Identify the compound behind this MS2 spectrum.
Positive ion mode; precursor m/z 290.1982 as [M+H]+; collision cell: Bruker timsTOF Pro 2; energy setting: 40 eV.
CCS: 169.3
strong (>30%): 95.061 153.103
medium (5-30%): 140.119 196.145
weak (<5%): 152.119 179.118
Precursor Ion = C15H24N5O+
Fragments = 153.103 C8H13N2O+, 140.119 C7H14N3+, 95.061 C5H7N2+
Formula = C15H23N5O
Groups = tertiary amine; piperidine; pyrazole
Smiles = CCc1nnc(C2CCCN(Cc3n[nH]cc3C)C2C)o1
